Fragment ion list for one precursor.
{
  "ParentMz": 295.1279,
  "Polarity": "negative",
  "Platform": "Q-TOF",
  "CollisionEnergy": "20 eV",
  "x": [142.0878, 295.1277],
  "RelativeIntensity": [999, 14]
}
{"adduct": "[M-H]-", "formula": "C12H19F3N2O3", "smiles": "CCC(NC(=O)N1CCC(C(=O)O)C(C)C1)C(F)(F)F"}
